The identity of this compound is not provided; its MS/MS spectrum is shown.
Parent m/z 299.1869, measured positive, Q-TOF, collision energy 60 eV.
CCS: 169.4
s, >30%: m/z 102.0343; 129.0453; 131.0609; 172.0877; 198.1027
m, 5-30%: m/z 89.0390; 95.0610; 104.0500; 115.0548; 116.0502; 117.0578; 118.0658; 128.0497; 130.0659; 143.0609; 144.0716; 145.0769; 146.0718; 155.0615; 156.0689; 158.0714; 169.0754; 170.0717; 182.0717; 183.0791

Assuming [M+H]+, what neutral mass results? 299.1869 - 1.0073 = 298.1796 Da.
Note: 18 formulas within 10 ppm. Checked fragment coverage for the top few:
C17H22N4O +0.9 ppm, 96%
C14H23FN4O2 -3.0 ppm, 12%
C9H26N6O3S +3.1 ppm, 46%
C10H19FN10 +6.1 ppm, 53%
C10H27N4O4P +8.8 ppm, 15%
The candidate C17H22N4O wins on explained fragment intensity; error +0.9 ppm, RDBE 9.
So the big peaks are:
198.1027 C12H12N3+, loss of C5H11NO
172.0877 C10H10N3+, loss of C7H13NO
170.0717 C10H8N3+, loss of C7H15NO
131.0609 C8H7N2+, loss of C9H16N2O
129.0453 C8H5N2+, loss of C9H18N2O
With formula C17H22N4O, the structure that explains the spectrum is c1ccc2c(N3CCN(CC4CCOC4)CC3)nncc2c1.
